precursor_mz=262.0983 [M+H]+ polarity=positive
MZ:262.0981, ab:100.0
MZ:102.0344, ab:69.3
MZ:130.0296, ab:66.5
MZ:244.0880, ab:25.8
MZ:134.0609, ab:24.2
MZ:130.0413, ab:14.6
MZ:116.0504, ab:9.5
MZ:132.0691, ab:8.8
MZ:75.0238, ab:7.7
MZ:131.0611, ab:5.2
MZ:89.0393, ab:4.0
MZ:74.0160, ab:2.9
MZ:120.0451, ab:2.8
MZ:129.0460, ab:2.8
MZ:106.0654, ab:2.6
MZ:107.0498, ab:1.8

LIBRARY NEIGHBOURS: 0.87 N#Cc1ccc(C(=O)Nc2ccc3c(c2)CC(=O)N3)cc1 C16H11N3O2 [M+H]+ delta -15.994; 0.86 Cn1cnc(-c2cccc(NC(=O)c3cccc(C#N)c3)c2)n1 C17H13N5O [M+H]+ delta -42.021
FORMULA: C16H11N3O
NEUTRAL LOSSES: H2O (water) to 244.0880
GROUPS: amide, nitrile, benzene ring, indole
SMILES: c1cc(C#N)ccc1C(=O)Nc1ccc2[nH]ccc2c1
NAME: 4-cyano-N-(1H-indol-5-yl)benzamide
INSTRUMENT: Bruker timsTOF Pro 2
COLLISION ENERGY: 20/40/60 eV combined
